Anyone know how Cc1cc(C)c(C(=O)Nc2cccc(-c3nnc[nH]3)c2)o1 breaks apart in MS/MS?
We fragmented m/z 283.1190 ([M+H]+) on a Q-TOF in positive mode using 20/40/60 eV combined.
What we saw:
283.120 81
187.062 12
159.066 3
144.056 5
123.044 100
117.045 2
97.065 14
90.034 2
77.039 2
67.055 4
